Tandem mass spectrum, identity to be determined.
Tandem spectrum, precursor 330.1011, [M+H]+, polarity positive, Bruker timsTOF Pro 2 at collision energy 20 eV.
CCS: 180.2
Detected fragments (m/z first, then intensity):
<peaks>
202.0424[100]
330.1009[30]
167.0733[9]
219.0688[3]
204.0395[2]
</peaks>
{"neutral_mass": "329.0931", "formula": "C17H16ClN3O2", "groups": "amide, lactam, benzene ring, pyridine, aryl chloride", "smiles": "O=C1CCC(C(=O)NC(c2cccc(Cl)c2)c2ccccn2)N1"}
